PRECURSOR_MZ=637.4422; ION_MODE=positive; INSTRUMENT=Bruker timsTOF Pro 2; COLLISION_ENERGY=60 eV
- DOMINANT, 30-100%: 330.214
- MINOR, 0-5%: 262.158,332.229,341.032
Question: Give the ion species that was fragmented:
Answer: [2M+Na]+
Question: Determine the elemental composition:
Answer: C17H29N3O2
Question: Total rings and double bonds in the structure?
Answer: 5
